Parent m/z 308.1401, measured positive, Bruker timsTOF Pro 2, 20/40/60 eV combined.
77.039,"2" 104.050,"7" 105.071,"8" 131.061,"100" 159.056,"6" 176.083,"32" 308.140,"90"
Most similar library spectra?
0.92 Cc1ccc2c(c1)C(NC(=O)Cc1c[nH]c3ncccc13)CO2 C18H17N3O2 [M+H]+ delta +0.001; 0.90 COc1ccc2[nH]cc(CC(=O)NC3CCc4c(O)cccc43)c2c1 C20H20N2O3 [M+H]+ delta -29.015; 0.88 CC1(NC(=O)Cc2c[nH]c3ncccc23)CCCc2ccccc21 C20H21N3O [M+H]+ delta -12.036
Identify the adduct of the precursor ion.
[M+H]+
Which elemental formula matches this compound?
C18H17N3O2
Structure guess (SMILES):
CC1Oc2ccccc2C1NC(=O)Cc1c[nH]c2ncccc12
